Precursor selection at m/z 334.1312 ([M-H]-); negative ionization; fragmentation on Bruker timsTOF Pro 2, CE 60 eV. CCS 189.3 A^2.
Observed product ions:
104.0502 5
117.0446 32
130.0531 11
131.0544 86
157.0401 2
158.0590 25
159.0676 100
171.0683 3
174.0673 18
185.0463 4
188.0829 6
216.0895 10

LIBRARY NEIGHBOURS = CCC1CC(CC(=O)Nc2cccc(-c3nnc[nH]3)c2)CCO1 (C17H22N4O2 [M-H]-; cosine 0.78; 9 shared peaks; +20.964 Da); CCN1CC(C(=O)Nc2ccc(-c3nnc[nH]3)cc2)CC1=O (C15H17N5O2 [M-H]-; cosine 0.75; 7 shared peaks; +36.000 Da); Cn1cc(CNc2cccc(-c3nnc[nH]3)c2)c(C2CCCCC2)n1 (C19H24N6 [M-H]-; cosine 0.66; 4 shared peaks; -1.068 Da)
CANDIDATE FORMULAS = C10H19ClFN9O (-0.1 ppm), C18H17N5O2 (+0.8 ppm), C11H22N5O5P (+7.8 ppm), C10H18FN7O5 (+9.3 ppm); 48 CHNOPSFCl formulas within 10 ppm
FORMULA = C18H17N5O2
SMILES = O=C(Cc1ccccc1)NCC(=O)Nc1ccc(-c2nnc[nH]2)cc1
